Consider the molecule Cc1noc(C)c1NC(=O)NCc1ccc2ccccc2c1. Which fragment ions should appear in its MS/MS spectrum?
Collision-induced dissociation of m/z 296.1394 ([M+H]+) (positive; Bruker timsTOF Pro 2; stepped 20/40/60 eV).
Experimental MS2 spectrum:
abundant, over 30%: [141.071]
less abundant, 5 to 30%: [115.055; 113.072; 96.045; 86.061; 85.041]
low abundance, up to 5%: [139.052]
